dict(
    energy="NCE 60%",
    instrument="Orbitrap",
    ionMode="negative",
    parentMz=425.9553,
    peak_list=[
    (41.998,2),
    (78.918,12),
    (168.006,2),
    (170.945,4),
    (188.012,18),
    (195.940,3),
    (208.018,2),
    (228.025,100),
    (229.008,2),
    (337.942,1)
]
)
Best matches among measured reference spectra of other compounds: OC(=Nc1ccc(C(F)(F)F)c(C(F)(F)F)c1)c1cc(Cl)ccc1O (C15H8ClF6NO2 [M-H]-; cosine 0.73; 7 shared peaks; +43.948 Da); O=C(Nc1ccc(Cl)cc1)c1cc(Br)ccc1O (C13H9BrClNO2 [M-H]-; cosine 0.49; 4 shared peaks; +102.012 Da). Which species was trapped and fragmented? [M-H]-. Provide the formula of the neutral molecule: C15H8BrF6NO2. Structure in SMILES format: O=C(Nc1cc(C(F)(F)F)ccc1C(F)(F)F)c1cc(Br)ccc1O.
